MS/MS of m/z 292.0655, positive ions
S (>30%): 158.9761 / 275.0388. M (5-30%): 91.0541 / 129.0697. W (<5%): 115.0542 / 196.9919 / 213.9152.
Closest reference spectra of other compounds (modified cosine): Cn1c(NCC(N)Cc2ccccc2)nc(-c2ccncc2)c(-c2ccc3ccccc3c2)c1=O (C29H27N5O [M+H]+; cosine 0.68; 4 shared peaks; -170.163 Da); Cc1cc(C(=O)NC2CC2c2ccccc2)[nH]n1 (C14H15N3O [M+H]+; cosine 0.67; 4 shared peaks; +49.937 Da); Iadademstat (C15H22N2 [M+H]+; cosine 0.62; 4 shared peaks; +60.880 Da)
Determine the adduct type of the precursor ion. [M+H]+
Elemental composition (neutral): C16H15Cl2N
Which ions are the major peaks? 275.0388 C16H13Cl2+, 158.9761 C7H5Cl2+, 129.0697 C10H9+, 91.0541 C7H7+
Which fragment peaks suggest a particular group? 91.0541 = benzyl/tropylium
Which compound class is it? Benzenoids / Tetralins
What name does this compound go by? Dasotraline
Elucidated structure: c1cc(Cl)c(Cl)cc1C1CCC(N)c2ccccc21
Instrument: Orbitrap ID-X
CE: NCE 20%
